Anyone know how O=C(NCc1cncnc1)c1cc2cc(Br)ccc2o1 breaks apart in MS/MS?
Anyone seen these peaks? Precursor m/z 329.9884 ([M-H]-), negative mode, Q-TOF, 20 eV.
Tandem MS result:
	pic 79.031 / 0.04 [C4H3N2-]
	pic 106.041 / 0.25 [C5H4N3-]
	pic 134.036 / 0.52 [C6H4N3O-]
	pic 194.945 / 1.00 [C8H4BrO-]
	pic 329.988 / 0.22 [C14H9BrN3O2-]
Collision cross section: 170.3
